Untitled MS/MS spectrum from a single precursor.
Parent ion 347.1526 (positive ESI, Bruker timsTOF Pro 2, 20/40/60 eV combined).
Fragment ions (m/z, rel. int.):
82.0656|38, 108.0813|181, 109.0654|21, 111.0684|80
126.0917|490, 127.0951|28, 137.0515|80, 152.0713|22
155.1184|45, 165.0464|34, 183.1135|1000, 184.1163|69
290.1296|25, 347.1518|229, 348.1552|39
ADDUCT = [M+H]+
NEUTRAL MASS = 346.1441
PRECURSOR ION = C17H20FN4O3+
FRAGMENTS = 137.0515 C7H6FN2+, 126.0917 C7H12NO+, 108.0813 C7H10N+
FORMULA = C17H19FN4O3
RDBE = 10
GROUPS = lactam; secondary amine; benzene ring; aryl fluoride
SMILES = C1CC2(CCO1)CNC(=O)C2NCc1nc(-c2ccccc2F)no1
